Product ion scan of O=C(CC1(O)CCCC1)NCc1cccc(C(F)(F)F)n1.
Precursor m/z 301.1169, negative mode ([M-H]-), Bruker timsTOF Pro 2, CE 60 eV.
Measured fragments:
m/e Abundance
68.9952 3
76.0189 22
78.9988 2
86.0035 14
88.0191 5
106.0098 60
108.0255 9
126.0163 100
128.0320 8
135.0368 6
146.0225 29
153.0263 4
154.0470 6
155.0423 10
160.0372 3
